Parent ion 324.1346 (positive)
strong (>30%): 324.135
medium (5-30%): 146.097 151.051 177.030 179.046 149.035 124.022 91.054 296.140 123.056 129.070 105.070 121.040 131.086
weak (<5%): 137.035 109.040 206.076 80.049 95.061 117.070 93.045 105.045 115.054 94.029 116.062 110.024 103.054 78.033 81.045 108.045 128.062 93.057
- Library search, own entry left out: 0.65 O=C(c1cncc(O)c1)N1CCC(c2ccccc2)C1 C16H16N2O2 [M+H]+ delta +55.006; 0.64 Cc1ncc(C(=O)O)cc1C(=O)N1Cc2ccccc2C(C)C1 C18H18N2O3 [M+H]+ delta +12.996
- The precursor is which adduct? [M+H]+
- Which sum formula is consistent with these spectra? C18H17N3O3
- Anything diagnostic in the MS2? 91.054 = benzyl/tropylium
- Canonical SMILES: O=C1COc2ncc(C(=O)N3CCC(c4ccccc4)C3)cc2N1
- Which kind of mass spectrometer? Bruker timsTOF Pro 2
- CE: 20/40/60 eV combined
- Collision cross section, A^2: 179.6
